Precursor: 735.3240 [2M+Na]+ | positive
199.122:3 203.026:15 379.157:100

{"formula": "C19H24N4OS", "fragments": "379.157 C19H24N4NaOS+, 203.026 C8H8N2NaOS+", "smiles": "c1csc(C(NC(=O)N2CCN(c3cccc(C)c3)CC2)C2CC2)n1", "name": "N-[cyclopropyl(1,3-thiazol-2-yl)methyl]-4-(3-methylphenyl)piperazine-1-carboxamide", "instrument": "Bruker timsTOF Pro 2", "collision_energy": "60 eV", "ccs": "280.6"}
